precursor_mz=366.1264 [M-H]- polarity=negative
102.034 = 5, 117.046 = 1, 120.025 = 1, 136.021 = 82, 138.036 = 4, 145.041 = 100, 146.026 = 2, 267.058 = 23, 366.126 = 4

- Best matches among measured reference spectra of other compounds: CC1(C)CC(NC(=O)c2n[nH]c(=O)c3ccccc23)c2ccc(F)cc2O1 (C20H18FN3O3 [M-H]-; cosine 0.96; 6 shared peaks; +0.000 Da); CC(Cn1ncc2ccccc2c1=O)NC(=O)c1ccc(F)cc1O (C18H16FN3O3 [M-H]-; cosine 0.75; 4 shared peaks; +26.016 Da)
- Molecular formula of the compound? C20H18FN3O3
- Note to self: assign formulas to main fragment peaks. 145.041 C8H5N2O-; 136.021 C7H3FNO-; 102.034 C7H4N-
- What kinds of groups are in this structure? amide, benzene ring, aryl fluoride
- Please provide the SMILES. CC1(C)CC(NC(=O)c2n[nH]c(=O)c3ccccc23)c2cc(F)ccc2O1
- Identify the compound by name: N-(6-fluoro-2,2-dimethyl-3,4-dihydro-2H-1-benzopyran-4-yl)-4-oxo-3,4-dihydrophthalazine-1-carboxamide
- Instrument: Bruker timsTOF Pro 2
- Which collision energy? 40 eV
- Collision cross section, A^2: 194.9
